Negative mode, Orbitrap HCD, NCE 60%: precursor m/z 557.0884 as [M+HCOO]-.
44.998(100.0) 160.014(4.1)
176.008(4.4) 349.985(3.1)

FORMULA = C22H20ClF3N4O3S
SMILES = Cc1ccnn1-c1ccc(C(=O)N2CCN(S(=O)(=O)c3ccc(Cl)c(C(F)(F)F)c3)CC2)cc1
NAME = Smurf1-IN-A01
